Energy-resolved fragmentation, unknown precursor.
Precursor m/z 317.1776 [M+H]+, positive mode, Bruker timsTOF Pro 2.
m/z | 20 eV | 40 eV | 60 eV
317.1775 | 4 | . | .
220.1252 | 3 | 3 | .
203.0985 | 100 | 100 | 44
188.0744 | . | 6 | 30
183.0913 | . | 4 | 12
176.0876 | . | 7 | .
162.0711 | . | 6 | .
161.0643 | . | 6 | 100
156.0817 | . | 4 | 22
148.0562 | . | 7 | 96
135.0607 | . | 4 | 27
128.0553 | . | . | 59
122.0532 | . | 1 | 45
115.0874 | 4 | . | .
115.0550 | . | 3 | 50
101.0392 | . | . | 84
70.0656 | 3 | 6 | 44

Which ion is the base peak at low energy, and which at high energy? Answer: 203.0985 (C12H12FN2+) and 161.0643 (C10H8FN+), respectively.
Annotated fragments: 203.0985 C12H12FN2+, 188.0744 C11H9FN2+, 183.0913 C12H11N2+, 161.0643 C10H8FN+, 148.0562 C9H7FN+, 122.0532 C8H7F+, 70.0656 C4H8N+
Elemental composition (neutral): C17H21FN4O
Candidate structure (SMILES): Cc1cnn(-c2ccc(C(C)NC(=O)C3CCCN3)cc2F)c1
